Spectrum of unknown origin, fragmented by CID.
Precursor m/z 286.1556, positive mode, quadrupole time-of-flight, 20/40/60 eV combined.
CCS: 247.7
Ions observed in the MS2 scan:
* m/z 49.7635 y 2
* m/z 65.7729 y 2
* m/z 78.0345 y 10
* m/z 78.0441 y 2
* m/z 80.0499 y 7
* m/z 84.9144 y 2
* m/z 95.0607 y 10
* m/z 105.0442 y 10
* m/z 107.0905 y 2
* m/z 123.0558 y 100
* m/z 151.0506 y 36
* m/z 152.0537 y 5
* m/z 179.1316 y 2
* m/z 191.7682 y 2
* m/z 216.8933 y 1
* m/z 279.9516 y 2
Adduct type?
[M+H]+
Give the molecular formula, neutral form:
C16H19N3O2
Write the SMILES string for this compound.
Cc1ccc(=O)n(CC(=O)Nc2ccc(C(C)C)cc2)n1
